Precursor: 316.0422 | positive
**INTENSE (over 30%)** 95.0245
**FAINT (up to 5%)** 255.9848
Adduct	[M+H]+
Formula	C13H12Cl2FN3O
Precursor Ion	C13H13Cl2FN3O+
Fragments	95.0245 C4H3N2O+
Rdbe	8
Groups	amide; benzene ring; pyrazole; aryl fluoride; aryl chloride
Smiles	CC(C)n1nccc1C(=O)Nc1cc(Cl)c(F)c(Cl)c1
Instrument	Bruker timsTOF Pro 2
Collision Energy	40 eV
Ccs	175.3
